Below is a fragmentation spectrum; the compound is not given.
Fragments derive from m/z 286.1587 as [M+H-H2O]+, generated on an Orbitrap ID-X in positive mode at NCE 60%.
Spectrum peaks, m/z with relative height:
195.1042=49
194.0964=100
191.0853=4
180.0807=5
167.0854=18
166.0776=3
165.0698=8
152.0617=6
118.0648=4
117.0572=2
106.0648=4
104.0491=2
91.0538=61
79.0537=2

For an [M+H-H2O]+ ion, the uncharged species has mass 286.1587 + 17.0033 = 303.1620 Da.
5 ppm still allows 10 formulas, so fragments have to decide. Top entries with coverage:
C11H19F2N7O +0.2 ppm, 100%
C21H21NO -1.1 ppm, 99%
C8H20F3N7O2 -3.5 ppm, 64%
C18H22FNO2 -4.8 ppm, 98%
Candidate C21H21NO preferred (-1.1 ppm, RDBE 12); candidates such as C11H19F2N7O achieve the same coverage only with more heteroatom kinds.
Fragment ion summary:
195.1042 C14H13N+, loss of C7H7
194.0964 C14H12N+, loss of toluene (C7H8)
191.0853 C15H11+, loss of C6H9N
167.0854 C13H11+, loss of C8H9N
165.0698 C13H9+, loss of C8H11N
106.0648 C7H8N+, loss of C14H12
91.0538 C7H7+, loss of C14H13N; benzyl/tropylium
Substructure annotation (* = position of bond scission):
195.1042 *C(N)C(*)(c1ccccc1)c1ccccc1
194.0964 *C(N)C(*)(c1ccccc1)c1ccccc1
167.0854 *C(*)(c1ccccc1)c1ccccc1
165.0698 *C(*)(c1ccccc1)c1ccccc1
Taken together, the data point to NC(Cc1ccccc1)C(O)(c1ccccc1)c1ccccc1 (C21H21NO).
